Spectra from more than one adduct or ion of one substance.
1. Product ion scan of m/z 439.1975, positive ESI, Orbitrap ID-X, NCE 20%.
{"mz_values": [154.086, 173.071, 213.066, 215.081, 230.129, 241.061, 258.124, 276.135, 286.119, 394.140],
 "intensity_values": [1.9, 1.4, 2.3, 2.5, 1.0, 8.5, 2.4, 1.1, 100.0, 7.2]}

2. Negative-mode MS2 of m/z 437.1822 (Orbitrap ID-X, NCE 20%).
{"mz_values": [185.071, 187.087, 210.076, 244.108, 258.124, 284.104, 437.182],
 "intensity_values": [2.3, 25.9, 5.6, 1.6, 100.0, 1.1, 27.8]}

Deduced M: 438.1902 from 439.1975 as [M+H]+; 438.1895 from 437.1822 as [M-H]-.
Q: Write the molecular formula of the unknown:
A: C23H26N4O5
Q: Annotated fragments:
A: from the [M+H]+ precursor, 394.140 C21H20N3O5+; 286.119 C15H16N3O3+; 241.061 C13H9N2O3+
Q: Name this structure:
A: 3-(4-{[(3,5-DIMETHOXYPHENYL)CARBAMOYL]METHYL}-3-OXO-3,4-DIHYDROQUINOXALIN-2-YL)-N-ETHYLPROPANAMIDE
Q: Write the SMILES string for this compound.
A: CCNC(=O)CCc1nc2ccccc2n(CC(=O)Nc2cc(OC)cc(OC)c2)c1=O
